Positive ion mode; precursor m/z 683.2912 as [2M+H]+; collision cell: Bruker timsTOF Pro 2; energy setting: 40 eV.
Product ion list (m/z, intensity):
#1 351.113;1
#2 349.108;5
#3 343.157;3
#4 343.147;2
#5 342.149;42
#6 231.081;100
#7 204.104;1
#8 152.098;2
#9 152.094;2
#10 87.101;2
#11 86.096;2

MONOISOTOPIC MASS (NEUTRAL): 341.1409. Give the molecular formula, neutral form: C15H23N3O4S. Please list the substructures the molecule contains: aniline nitrogen, sulfonamide, urea, benzene ring. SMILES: CS(=O)(=O)Nc1ccc(OCCNC(=O)NC2CCCC2)cc1.
